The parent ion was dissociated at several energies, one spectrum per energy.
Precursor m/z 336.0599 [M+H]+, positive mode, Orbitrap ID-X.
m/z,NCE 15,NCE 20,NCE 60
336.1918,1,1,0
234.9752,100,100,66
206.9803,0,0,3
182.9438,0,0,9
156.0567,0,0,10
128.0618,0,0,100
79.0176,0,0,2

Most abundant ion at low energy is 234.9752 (C11H8BrO+); at high energy it is 128.0618 (C10H8+).
{"fragments": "234.9752 C11H8BrO+, 128.0618 C10H8+", "formula": "C16H18BrNO2", "smiles": "c1(-c2ccc(Br)cc2)ccc(CNCC2CCCO2)o1", "name": "1-[5-(4-bromophenyl)furan-2-yl]-N-(tetrahydrofuran-2-ylmethyl)methanamine"}
